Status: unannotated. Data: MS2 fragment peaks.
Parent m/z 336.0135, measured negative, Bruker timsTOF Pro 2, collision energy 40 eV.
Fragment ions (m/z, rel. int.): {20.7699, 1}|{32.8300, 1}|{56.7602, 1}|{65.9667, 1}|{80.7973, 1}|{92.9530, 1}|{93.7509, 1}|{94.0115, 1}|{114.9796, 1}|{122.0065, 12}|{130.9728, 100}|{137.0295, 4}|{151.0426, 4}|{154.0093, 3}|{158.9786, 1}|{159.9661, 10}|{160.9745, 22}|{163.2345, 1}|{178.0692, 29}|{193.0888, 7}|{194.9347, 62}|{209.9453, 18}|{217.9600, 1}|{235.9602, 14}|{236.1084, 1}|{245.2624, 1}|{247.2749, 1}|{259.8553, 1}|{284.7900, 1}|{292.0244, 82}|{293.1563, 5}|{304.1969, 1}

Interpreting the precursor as [M-H]- gives M = 336.0135 + 1.0073, i.e. 337.0208 Da.
My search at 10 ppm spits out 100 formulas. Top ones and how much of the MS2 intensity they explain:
C11H16NO5PS2 +0.1 ppm, 95%
C12H16ClNO4S2 -0.4 ppm, 95%
C9H10F2N5O3PS -0.7 ppm, 93%
C10H10ClF2N5O2S -1.2 ppm, 93%
Both C12H16ClNO4S2 and C11H16NO5PS2 account for the product ions equally. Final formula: C12H16ClNO4S2 (-0.4 ppm, RDBE 5).
Working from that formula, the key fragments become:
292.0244 C11H15ClNO2S2-, loss of carbon dioxide (CO2)
235.9602 C7H7ClNO2S2-, loss of C5H8O2
209.9453 C5H5ClNO2S2-, loss of C7H10O2
194.9347 C5H4ClO2S2-, loss of C7H11NO2
160.9745 C5H5O2S2-, loss of C7H10ClNO2
130.9728 C5H4ClS-, loss of C7H11NO4S
Fragment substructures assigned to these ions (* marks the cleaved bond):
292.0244 *C1CCC(C)N(S(=O)(=O)c2cc(C)c(Cl)s2)C1
235.9602 *C(C)N(*)S(=O)(=O)c1cc(C)c(Cl)s1
209.9453 *N(*)S(=O)(=O)c1cc(C)c(Cl)s1
194.9347 *S(=O)(=O)c1cc(C)c(Cl)s1
Candidate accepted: Cc1cc(S(=O)(=O)N2CC(C(=O)O)CCC2C)sc1Cl, C12H16ClNO4S2.
FYI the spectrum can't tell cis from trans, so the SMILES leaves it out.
